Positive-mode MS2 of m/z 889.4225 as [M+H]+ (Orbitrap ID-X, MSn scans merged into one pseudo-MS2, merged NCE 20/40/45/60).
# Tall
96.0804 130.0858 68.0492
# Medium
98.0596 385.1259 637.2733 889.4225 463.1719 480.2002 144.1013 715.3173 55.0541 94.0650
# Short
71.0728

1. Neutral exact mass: 888.4134
2. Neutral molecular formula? C49H54F2N8O6
3. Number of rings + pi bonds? 26
4. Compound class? Fluorenes
5. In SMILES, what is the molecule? C(NC(=O)OC)(C(=O)N1C2CCC(C2)C1c1nc2ccc(-c3ccc4c(c3)C(F)(F)c3cc(-c5cnc(C6CC7(CC7)CN6C(=O)C(NC(=O)OC)C(C)C)[nH]5)ccc3-4)cc2[nH]1)C(C)C
6. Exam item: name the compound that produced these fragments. Ledipasvir
